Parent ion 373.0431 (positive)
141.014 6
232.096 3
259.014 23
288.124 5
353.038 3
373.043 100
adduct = [M+H]+
neutral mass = 372.0356
formula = C16H9F5N2OS
fragments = 353.038 C16H9F4N2OS+; 259.014 C10H6F3N2OS+; 141.014 C7H3F2O+
groups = ketone, benzene ring, pyridine, thiophene, trifluoromethyl, aryl fluoride
smiles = Cc1cc(C(F)(F)F)nc2sc(C(=O)c3ccc(F)cc3F)c(N)c12
instrument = Orbitrap ID-X
collision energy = NCE 20
